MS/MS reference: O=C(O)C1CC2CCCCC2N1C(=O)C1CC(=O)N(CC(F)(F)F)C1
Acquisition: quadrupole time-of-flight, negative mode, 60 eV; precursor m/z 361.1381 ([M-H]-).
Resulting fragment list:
168.103(100.0); 124.020(51.8); 124.040(30.6); 103.995(17.9); 96.026(15.8); 76.019(6.7)
206.119(4.4); 172.022(4.2)
Collision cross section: 184.1
